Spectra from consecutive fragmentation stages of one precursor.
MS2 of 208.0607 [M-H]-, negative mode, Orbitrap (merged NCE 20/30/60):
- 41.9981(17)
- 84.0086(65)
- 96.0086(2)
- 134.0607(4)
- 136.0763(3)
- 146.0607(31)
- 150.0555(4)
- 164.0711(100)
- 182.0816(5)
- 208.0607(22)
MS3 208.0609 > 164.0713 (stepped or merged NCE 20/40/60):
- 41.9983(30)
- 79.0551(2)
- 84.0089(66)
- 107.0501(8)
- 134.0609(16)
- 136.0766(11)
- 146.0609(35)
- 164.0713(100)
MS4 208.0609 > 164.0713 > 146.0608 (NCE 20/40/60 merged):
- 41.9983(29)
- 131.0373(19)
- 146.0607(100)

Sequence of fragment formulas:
C10H10NO4- -(CO2)-> C9H10NO2- -(H2O)-> C9H8NO-
Deduce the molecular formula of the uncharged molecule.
C10H11NO4
2D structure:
C1C=CCC2C(=O)N(CC(=O)O)C(=O)C12
